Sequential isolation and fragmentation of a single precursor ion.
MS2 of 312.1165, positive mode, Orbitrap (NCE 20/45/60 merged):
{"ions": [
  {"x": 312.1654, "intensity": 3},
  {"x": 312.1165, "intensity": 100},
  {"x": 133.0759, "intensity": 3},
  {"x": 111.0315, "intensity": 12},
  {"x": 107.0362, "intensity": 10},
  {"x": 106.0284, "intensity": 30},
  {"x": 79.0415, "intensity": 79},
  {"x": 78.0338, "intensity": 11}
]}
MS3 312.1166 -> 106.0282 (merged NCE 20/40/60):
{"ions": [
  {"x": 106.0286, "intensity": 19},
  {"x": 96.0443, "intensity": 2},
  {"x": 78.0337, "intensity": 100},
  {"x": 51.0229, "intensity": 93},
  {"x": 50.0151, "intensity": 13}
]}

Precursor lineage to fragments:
C17H18N3OS+ -(C11H14N2S)-> C6H4NO+
Adduct: [M+H]+
Formula: C17H17N3OS
Smiles: CCC1CCc2c(sc(NC(=O)c3ccncc3)c2C#N)C1
